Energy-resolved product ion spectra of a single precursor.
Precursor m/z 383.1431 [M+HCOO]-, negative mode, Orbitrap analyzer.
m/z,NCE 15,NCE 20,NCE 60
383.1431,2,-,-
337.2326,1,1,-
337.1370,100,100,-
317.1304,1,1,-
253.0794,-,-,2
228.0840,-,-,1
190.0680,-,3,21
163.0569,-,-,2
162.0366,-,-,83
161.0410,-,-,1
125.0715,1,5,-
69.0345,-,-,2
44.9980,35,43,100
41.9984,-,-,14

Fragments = 337.1370 C17H19F2N2O3-, 162.0366 C9H5FNO-, 41.9984 CNO-
Formula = C17H20F2N2O3
Smiles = NC(=O)C1(O)CCN(C(=O)C2(c3ccc(F)cc3F)CCC2)CC1
